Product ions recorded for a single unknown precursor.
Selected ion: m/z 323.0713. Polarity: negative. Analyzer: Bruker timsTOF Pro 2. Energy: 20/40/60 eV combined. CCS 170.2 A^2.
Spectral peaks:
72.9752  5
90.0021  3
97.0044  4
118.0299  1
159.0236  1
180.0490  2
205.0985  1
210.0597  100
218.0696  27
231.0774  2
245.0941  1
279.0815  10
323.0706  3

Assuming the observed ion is [M-H]-, M is 323.0713 + 1.0073 = 324.0786 Da.
Q: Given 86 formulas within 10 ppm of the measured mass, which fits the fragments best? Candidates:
C12H10F2N6O3 +1.0 ppm, 96%
C11H17FN2O6S -1.7 ppm, 100%
C14H16N2O5S +1.8 ppm, 100%
C12H18F2N2O2S2 +2.5 ppm, 100%
C10H15F2N4O4P -4.1 ppm, 97%
Equal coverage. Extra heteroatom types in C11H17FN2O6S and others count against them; C14H16N2O5S stands (+1.8 ppm, RDBE 8).
Assigned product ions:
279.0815 C13H15N2O3S-, loss of carbon dioxide (CO2)
218.0696 C11H10N2O3-, loss of C3H5O2S
97.0044 C3HN2O2-, loss of C11H14O3S
90.0021 C2H4NOS-, loss of C12H11NO4
72.9752 C2HOS-, loss of C12H14N2O4
Possible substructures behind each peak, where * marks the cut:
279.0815 *c1cc(CNC(=O)CN2CSCC2=O)ccc1OC
72.9752 *SCC(*)=O
Everything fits COc1ccc(CNC(=O)CN2CSCC2=O)cc1C(=O)O, a C14H16N2O5S molecule.
Isomers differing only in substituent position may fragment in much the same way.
